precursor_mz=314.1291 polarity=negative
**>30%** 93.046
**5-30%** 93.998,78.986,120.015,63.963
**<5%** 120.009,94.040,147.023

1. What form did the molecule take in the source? [M-H]-
2. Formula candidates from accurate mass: C12H21N5O3S (-0.4 ppm), C13H27Cl2NO3 (-1.3 ppm), C19H22ClNO (-8.3 ppm); 35 CHNOPSFCl formulas within 10 ppm
3. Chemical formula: C12H21N5O3S
4. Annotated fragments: 93.998 CH4NO2S-, 93.046 C5H5N2-, 78.986 CH3O2S-
5. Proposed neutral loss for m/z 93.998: C11H16N4O
6. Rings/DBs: 5
7. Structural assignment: CC(NC(=O)N1CCCN(S(C)(=O)=O)CC1)c1cn[nH]c1
8. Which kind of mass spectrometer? Bruker timsTOF Pro 2
9. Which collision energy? 60 eV
10. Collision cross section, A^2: 165.7
